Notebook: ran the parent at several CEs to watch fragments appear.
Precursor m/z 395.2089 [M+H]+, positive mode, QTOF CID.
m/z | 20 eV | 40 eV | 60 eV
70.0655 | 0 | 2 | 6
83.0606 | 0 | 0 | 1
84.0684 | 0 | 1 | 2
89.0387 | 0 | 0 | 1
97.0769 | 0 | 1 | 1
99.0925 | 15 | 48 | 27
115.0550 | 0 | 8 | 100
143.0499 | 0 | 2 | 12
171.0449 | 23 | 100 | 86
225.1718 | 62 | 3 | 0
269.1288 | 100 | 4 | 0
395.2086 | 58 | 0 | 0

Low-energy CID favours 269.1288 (C16H17N2O2+), whereas high-energy CID favours 115.0550 (C9H7+).
Provide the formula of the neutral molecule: C22H26N4O3. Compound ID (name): 3-{4-[(5-tert-butyl-1,2,4-oxadiazol-3-yl)methyl]piperazine-1-carbonyl}naphthalen-2-ol. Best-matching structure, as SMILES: CC(C)(C)c1nc(CN2CCN(C(=O)c3cc4ccccc4cc3O)CC2)no1.
